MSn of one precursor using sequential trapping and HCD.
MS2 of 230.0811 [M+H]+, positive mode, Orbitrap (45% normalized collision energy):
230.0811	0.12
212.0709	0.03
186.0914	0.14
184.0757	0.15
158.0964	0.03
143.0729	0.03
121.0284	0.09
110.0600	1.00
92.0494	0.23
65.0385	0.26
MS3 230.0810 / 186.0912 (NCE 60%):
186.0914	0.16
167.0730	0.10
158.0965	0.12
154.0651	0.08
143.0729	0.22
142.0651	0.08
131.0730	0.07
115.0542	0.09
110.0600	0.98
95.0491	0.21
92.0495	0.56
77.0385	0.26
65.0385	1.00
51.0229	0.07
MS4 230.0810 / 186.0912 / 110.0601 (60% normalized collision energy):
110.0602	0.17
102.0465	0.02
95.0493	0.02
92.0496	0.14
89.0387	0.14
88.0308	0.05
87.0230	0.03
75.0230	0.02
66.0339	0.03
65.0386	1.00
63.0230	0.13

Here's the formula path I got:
C13H12NO3+, minus CO2 gives C12H12NO+, minus C6H4 gives C6H8NO+
- What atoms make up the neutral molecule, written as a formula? C13H11NO3
- Deduced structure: Cc1cccnc1Oc1ccc(C(=O)O)cc1
